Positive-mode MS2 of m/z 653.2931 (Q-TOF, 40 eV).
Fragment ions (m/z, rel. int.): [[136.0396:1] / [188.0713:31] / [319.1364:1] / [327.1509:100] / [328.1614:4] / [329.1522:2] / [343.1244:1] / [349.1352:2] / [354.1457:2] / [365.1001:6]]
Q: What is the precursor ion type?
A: [2M+H]+
Q: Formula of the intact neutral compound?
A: C19H19FN2O2
Q: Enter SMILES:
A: O=C(NCCc1cccc(F)c1)c1ccc(N2CCCC2=O)cc1
Q: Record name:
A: N-[2-(3-fluorophenyl)ethyl]-4-(2-oxopyrrolidin-1-yl)benzamide
